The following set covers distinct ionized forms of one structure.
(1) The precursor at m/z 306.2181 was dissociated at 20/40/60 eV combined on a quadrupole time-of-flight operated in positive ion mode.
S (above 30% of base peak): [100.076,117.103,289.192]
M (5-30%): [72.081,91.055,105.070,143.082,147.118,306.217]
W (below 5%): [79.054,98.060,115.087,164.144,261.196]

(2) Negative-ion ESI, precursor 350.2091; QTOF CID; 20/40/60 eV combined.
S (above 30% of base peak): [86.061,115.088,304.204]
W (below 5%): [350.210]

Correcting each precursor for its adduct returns 305.2108 from 306.2181 as [M+H]+, 305.2109 from 350.2091 as [M+HCOO]-.
Neutral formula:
C17H27N3O2
Major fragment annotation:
from the [M+HCOO]- precursor, 304.204 C17H26N3O2-, 115.088 C5H11N2O-, 86.061 C4H8NO-
Structure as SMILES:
CC(NC(=O)NCC(C)(C)C(N)=O)C(C)(C)c1ccccc1
